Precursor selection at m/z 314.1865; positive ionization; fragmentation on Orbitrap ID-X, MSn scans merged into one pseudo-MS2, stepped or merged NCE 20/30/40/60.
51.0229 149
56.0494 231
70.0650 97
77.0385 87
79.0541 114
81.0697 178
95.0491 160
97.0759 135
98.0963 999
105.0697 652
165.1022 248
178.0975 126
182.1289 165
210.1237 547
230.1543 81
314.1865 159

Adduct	[M+H]+
Candidate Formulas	C9H25FN7O2P (+0.3 ppm), C18H23N3O2 (+0.6 ppm), C11H23N9S (-1.6 ppm), C12H29Cl2N5 (-2.5 ppm), C15H27ClF3N (+2.6 ppm); 13 CHNOPSFCl formulas within 5 ppm
Formula	C18H23N3O2
Precursor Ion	C18H24N3O2+
Smiles	Cc1noc(C2(NC(=O)Cc3ccccc3C)CCCCC2)n1
